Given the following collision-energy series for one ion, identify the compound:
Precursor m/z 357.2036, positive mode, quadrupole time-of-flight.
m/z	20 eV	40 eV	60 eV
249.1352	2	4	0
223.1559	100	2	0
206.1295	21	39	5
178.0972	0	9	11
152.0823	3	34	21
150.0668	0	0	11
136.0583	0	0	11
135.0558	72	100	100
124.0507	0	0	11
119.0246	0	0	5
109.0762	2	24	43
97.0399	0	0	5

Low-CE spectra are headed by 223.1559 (C11H19N4O+); high-CE spectra are headed by 135.0558 (C7H7N2O+).
{"adduct": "[M+H]+", "fragments": "223.1559 C11H19N4O+, 206.1295 C11H16N3O+, 178.0972 C9H12N3O+, 152.0823 C7H10N3O+, 150.0668 C7H8N3O+, 135.0558 C7H7N2O+, 124.0507 C5H6N3O+, 109.0762 C6H9N2+", "formula": "C18H24N6O2", "smiles": "CCn1ccnc(N2CCC(NC(=O)Nc3ccnc(C)c3)CC2)c1=O"}
